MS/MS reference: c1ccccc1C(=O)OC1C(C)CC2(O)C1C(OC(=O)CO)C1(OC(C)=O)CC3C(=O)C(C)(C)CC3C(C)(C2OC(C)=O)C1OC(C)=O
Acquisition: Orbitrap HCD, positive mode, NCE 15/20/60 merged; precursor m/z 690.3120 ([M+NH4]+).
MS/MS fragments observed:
mz,intensity,formula
95.0490,11,C6H7O+
95.0853,11,C7H11+
105.0334,36,C7H5O+
105.0697,10,C8H9+
151.0754,11,C9H11O2+
183.1168,13,
195.1170,12,
207.1171,12,
211.1121,10,
267.1745,28,
277.1591,26,
295.1697,100,
313.1802,45,
337.1801,11,
355.1907,44,
613.2643,42,C33H41O11+
